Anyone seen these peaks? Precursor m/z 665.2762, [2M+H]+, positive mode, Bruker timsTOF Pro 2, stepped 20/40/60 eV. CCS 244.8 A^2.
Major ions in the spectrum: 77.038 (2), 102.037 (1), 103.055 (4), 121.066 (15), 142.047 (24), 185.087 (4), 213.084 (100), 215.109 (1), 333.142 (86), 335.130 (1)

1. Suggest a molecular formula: C18H18F2N2O2
2. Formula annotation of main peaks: 213.084 C10H11F2N2O+; 185.087 C9H11F2N2+; 142.047 C7H6F2N+
3. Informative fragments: 77.038 = phenyl
4. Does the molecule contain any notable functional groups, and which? lactam, alcohol, secondary amine, benzene ring, aryl fluoride
5. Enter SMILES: O=C1C(NC(CO)c2ccccc2)CCN1c1c(F)cccc1F
